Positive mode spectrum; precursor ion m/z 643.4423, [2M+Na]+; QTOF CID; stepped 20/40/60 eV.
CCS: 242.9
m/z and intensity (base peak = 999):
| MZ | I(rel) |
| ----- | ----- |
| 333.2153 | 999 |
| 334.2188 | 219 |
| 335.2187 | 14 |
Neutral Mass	310.2256
Formula	C17H30N2O3
Fragments	333.2153 C17H30N2NaO3+
